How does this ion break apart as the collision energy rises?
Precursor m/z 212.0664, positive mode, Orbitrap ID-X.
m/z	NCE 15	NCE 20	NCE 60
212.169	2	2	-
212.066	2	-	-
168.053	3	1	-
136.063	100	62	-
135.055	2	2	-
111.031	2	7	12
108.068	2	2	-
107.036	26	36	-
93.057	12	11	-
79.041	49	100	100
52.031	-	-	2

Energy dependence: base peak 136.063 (C7H8N2O+) at low CE -> 79.041 (C5H5N+) at high CE.
adduct	[M+H]+
fragments	136.063 C7H8N2O+, 107.036 C6H5NO+, 79.041 C5H5N+
formula	C8H9N3O4
smiles	O=C(NCCO[N+](=O)[O-])c1cccnc1
name	Nicorandil
